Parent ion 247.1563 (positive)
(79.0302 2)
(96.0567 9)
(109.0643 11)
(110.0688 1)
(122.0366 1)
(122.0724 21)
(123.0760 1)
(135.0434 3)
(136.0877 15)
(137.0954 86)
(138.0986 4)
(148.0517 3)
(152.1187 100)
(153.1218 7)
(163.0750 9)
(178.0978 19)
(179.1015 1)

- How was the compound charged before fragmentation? [M+H]+
- Formulas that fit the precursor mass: C11H23N2O2P (-2.8 ppm), C13H18N4O (+3.9 ppm), C8H18F4N4 (+9.2 ppm); 8 CHNOPSFCl formulas within 10 ppm
- Best-fit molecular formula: C13H18N4O
- Which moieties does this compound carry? urea; alkyne
- Tentative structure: CC#CCNC(=O)Nc1ccc(C(C)(C)C)nn1
- Name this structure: 3-(but-2-yn-1-yl)-1-(6-tert-butylpyridazin-3-yl)urea
- Instrument: Bruker timsTOF Pro 2
- Collision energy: 40 eV
- CCS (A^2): 164.5
